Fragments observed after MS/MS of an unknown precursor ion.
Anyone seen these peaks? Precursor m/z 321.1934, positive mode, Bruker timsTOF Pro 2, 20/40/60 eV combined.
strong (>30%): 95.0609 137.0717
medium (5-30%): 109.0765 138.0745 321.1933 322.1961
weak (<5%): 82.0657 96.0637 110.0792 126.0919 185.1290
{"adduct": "[M+H]+", "formula": "C16H24N4O3", "groups": "amide, pyrrolidine, pyrazole", "smiles": "O=C(NC)C12CCOCC1CN(C(=O)CCc1ccn(C)n1)C2"}
